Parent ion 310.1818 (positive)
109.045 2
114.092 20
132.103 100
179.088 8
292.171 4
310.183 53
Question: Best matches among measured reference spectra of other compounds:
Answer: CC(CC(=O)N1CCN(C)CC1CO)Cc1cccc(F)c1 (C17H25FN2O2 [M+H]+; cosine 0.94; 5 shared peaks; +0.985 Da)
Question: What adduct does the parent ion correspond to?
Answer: [M+H]+
Question: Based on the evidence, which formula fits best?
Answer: C17H24FNO3
Question: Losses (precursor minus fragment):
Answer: H2O (water) to 292.171
Question: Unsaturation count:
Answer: 6
Question: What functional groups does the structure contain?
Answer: amide, alcohol, benzene ring, pyrrolidine, aryl fluoride
Question: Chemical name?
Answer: rac-1-[(2R,5R)-2,5-bis(hydroxymethyl)pyrrolidin-1-yl]-4-(3-fluorophenyl)-3-methylbutan-1-one
Question: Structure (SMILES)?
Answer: CC(CC(=O)N1C(CO)CCC1CO)Cc1cccc(F)c1
Question: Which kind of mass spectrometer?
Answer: Bruker timsTOF Pro 2
Question: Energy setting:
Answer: 20 eV
Question: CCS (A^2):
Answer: 164.9
